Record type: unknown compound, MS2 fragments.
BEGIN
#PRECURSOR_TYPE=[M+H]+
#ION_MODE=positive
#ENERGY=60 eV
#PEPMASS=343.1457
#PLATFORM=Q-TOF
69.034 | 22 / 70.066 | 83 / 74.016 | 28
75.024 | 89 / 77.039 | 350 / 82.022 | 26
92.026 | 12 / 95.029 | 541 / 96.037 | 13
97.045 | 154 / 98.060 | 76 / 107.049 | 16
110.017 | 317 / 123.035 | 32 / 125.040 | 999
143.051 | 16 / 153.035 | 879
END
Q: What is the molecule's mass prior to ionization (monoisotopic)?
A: 342.1380
Q: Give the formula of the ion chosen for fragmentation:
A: C19H20FN2O3+
Q: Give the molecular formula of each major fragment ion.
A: 153.035 C8H6FO2+, 125.040 C7H6FO+, 110.017 C6H3FO+, 98.060 C5H8NO+, 97.045 C6H6F+, 95.029 C6H4F+, 77.039 C6H5+, 70.066 C4H8N+
Q: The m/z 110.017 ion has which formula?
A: C6H3FO+
Q: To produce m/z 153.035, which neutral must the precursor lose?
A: C11H14N2O
Q: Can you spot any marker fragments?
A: 77.039 = phenyl, 70.066 = pyrrolinium (proline/pyrrolidine immonium)
Q: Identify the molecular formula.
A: C19H19FN2O3
Q: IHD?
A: 11
Q: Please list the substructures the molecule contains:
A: amide, lactam, methoxy, benzene ring, aryl fluoride
Q: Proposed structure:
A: COc1cc(C(=O)Nc2ccc(CN3CCCC3=O)cc2)ccc1F
